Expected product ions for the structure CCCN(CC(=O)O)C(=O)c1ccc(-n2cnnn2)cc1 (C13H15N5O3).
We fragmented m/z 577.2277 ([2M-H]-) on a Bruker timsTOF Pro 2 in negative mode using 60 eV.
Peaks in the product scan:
Large [> 30 %]:
145.052 [C7H5N4-]
Medium [5–30 %]:
216.113	214.095	117.045	116.038
Ion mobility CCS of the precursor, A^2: 230.6
